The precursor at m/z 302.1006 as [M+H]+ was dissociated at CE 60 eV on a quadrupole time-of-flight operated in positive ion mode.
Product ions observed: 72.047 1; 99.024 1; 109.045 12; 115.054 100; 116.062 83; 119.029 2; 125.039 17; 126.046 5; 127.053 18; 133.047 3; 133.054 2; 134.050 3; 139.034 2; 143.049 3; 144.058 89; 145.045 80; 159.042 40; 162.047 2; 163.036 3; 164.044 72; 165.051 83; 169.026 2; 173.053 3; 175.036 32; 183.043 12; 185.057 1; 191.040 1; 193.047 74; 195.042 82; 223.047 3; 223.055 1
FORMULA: C14H14F3NO3
SMILES: O=C(O)CCNC(=O)C1CC1c1cccc(C(F)(F)F)c1
